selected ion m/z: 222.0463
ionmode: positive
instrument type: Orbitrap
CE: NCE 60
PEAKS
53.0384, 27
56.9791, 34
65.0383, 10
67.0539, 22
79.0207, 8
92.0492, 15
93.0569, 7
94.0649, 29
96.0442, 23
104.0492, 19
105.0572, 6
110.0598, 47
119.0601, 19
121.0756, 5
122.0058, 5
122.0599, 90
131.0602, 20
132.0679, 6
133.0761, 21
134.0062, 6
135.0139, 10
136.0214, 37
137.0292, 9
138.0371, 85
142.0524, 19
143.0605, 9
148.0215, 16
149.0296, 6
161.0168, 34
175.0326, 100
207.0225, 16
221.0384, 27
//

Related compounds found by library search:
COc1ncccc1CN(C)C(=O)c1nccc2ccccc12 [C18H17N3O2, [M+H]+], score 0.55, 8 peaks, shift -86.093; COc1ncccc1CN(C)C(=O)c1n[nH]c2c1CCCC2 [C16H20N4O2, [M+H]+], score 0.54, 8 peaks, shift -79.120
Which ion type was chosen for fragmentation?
[M]+
Give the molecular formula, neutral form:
C10H10N2O2S
Key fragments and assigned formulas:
175.0326 C9H7N2S+; 161.0168 C8H5N2S+; 94.0649 C6H8N+
Which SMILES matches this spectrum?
Cc1ccc(-c2nc(C(=O)O)cs2)n1C
